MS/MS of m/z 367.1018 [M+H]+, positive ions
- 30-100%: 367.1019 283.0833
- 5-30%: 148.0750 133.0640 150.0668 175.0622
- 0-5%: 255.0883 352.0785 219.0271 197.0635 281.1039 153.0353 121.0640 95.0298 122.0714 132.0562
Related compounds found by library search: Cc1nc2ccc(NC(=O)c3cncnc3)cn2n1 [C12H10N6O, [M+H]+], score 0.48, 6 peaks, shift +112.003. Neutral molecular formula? C16H13F3N4O3. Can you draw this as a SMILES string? COc1ccc(OC(F)(F)F)c(C(=O)Nc2ccc3nc(C)nn3c2)c1. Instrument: Bruker timsTOF Pro 2. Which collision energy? 20/40/60 eV combined. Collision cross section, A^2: 181.2.
